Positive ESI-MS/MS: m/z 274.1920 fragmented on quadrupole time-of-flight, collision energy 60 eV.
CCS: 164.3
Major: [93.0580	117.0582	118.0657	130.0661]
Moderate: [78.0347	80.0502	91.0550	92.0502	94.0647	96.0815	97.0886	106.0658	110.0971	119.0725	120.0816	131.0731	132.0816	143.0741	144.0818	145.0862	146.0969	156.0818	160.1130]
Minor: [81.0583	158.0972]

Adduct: [M+H]+
Fragments: 144.0818 C10H10N+, 130.0661 C9H8N+, 118.0657 C8H8N+, 117.0582 C8H7N+, 93.0580 C6H7N+
Formula: C16H23N3O
Smiles: C1CC1NC(=O)CN1CCCC1CCc1ccccn1
